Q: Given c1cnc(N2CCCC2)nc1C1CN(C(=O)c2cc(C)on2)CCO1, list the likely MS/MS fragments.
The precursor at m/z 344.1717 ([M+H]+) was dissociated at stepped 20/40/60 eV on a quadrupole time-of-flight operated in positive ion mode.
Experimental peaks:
* {344.1719, 100} (C17H22N5O3+)
* {110.0239, 22} (C5H4NO2+)
* {192.1135, 20} (C10H14N3O+)
* {178.0979, 15} (C9H12N3O+)
* {153.0662, 13} (C7H9N2O2+)
* {164.1185, 10} (C9H14N3+)
* {190.0980, 9} (C10H12N3O+)
* {109.0398, 8} (C5H5N2O+)
* {150.0666, 6} (C7H8N3O+)
* {261.1341, 5} (C13H17N4O2+)
* {136.0515, 5} (C6H6N3O+)
* {203.1295, 4} (C11H15N4+)
* {176.1159, 4}
* {162.1015, 3} (C9H12N3+)
* {181.0611, 3} (C8H9N2O3+)
* {122.0715, 3} (C6H8N3+)
* {134.0718, 3} (C7H8N3+)
* {108.0557, 3} (C5H6N3+)
